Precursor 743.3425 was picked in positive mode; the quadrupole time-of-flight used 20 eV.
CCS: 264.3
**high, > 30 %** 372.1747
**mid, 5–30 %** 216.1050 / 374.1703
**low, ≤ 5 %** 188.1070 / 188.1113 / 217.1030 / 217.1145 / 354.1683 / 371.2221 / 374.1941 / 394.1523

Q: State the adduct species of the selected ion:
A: [2M+H]+
Q: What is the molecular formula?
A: C20H25N3O2S
Q: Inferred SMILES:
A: CC(C)(C)c1cnc(NC(=O)C(c2ccccc2)N2CCCCC2=O)s1
